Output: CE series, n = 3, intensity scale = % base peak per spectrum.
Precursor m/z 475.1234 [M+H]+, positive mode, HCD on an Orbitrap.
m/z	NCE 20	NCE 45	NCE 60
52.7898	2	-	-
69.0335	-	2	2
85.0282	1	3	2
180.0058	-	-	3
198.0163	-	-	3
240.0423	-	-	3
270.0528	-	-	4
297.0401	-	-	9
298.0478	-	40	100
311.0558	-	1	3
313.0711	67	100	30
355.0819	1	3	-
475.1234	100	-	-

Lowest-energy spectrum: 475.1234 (C23H23O11+) on top. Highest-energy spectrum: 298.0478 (C16H10O6+) on top.
{"formula": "C23H22O11", "np_class": "Shikimates and Phenylpropanoids > Isoflavonoids", "smiles": "COc1c2c(cc3occ(-c4ccc(OC5OC(CO)C(O)C(O)C5O)cc4)c(=O)c13)OCO2", "name": "5-Methoxy-4'-(beta-D-glucopyranosyloxy)-6,7-(methylenedioxy)isoflavone", "main_family": "Iridaceae"}
